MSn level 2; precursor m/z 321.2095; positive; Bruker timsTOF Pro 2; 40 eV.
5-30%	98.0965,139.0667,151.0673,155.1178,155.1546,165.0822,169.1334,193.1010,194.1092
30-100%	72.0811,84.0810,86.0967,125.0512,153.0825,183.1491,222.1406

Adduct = [M+H]+
Formula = C17H25FN4O
Smiles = CC(C)N1CCC(N2CCCN(c3cncc(F)c3)CC2)C1=O
